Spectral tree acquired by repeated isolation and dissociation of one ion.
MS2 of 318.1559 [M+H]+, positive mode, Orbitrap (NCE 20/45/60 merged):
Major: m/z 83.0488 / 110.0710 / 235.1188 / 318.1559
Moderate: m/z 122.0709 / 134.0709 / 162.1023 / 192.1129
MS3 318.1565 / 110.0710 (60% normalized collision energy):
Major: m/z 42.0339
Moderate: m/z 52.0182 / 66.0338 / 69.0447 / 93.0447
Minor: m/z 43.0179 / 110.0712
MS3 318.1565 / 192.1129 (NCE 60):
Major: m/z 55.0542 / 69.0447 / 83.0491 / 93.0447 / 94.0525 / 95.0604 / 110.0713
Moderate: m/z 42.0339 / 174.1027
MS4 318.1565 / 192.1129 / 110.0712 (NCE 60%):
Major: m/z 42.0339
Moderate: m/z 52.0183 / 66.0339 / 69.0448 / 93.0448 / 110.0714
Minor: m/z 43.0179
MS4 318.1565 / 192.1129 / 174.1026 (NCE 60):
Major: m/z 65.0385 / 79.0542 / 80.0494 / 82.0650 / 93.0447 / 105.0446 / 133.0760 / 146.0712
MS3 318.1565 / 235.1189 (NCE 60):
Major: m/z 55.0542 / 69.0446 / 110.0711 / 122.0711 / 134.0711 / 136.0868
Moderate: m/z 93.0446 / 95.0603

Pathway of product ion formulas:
C15H20N5O3+, minus C10H12N2O3 gives C5H8N3+
C15H20N5O3+, minus C5H6N2O2 gives C10H14N3O+, minus C5H6O gives C5H8N3+
C15H20N5O3+, minus C5H6N2O2 gives C10H14N3O+, minus H2O gives C10H12N3+
C15H20N5O3+, minus C4H5NO gives C11H15N4O2+
Molecular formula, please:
C15H19N5O3
In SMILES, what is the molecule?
Cc1nccc(NC2COCCC2NC(=O)c2cc(C)on2)n1
